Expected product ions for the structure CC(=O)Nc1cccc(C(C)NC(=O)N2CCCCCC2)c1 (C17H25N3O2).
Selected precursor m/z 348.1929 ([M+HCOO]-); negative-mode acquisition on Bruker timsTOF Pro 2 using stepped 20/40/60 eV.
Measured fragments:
S, over 30%: 160.077 / 302.187
M, 5 to 30%: 118.067 / 203.082
W, up to 5%: 134.062 / 161.072
